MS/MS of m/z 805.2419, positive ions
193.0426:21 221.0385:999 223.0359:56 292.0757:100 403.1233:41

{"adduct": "[2M+H]+", "formula": "C19H19FN4O3S", "fragments": "403.1233 C19H20FN4O3S+", "smiles": "c1nc2sc(C)c(C)c2c(=O)n1CC(=O)N(C)CC(=O)Nc1ccc(F)cc1", "name": "2-(2-{5,6-dimethyl-4-oxo-3H,4H-thieno[2,3-d]pyrimidin-3-yl}-N-methylacetamido)-N-(4-fluorophenyl)acetamide", "instrument": "Bruker timsTOF Pro 2", "collision_energy": "40 eV", "ccs": "260.9"}
